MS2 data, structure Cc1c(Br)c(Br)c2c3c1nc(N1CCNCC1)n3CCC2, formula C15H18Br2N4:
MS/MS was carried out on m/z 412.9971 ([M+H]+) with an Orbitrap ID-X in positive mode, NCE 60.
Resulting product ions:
mz = { 42.0338, 44.0494, 56.0493, 70.0649, 184.0870, 212.1182, 250.0099, 261.9983, 263.0065, 265.0212, 276.0136, 278.0294, 290.0299, 315.9086, 341.9242, 343.9400, 355.9402, 369.9559, 384.9669, 412.9977 };
intensity = { 0.05, 0.09, 0.05, 1.00, 0.06, 0.06, 0.07, 0.06, 0.05, 0.08, 0.05, 0.10, 0.07, 0.09, 0.28, 0.13, 0.08, 0.15, 0.09, 0.05 };
